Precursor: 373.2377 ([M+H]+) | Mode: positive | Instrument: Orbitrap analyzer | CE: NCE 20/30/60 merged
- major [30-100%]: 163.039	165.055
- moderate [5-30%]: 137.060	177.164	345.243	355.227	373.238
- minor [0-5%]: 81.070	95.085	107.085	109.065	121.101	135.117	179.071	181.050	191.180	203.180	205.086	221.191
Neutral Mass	372.2301
Precursor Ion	C23H33O4+
Fragments	355.227 C23H31O3+, 165.055 C9H9O3+, 163.039 C9H7O3+
Neutral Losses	H2O (water) to 355.227
Formula	C23H32O4
Rdbe	8
Class	Organic oxygen compounds > Organooxygen compounds > Carbonyl compounds
Groups	ketone, aldehyde, phenol, benzene ring
Smiles	CC(=CCc1c(O)cc(C)c(C=O)c1O)CCC1(C)C(C)CCC(=O)C1C
Name	LL-Z1272.Episilon
